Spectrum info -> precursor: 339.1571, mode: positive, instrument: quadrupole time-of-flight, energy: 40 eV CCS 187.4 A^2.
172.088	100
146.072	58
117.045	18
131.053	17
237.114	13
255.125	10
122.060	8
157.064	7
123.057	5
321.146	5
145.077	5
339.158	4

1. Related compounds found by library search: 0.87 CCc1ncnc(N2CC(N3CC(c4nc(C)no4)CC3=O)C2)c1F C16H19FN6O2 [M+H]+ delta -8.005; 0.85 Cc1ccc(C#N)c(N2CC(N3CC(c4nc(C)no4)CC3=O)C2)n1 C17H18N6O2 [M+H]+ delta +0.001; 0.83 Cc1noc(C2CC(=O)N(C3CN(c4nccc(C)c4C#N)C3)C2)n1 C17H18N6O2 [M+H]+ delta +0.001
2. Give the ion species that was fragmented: [M+H]+
3. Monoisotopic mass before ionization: 338.1491
4. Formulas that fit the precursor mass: C10H23F4N4O2P (+1.0 ppm), C17H18N6O2 (+2.1 ppm), C25H19F (+8.1 ppm), C18H23FO5 (-9.3 ppm); 56 CHNOPSFCl formulas within 10 ppm
5. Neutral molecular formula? C17H18N6O2
6. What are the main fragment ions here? 255.125 C14H15N4O+; 237.114 C14H13N4+; 172.088 C10H10N3+; 146.072 C8H8N3+; 117.045 C7H5N2+
7. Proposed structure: Cc1noc(C2CC(=O)N(C3CN(c4ccc(C#N)c(C)n4)C3)C2)n1
